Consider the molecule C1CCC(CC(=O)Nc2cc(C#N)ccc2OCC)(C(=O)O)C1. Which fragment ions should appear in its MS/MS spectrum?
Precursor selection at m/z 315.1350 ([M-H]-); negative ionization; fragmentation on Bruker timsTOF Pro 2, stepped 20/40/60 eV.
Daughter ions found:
BIG PEAKS (over 30%)	132.033 / 133.041 / 153.055 / 161.072
MID-SIZE PEAKS (5 to 30%)	109.066 / 315.135
SMALL PEAKS (up to 5%)	105.022 / 107.051 / 269.092
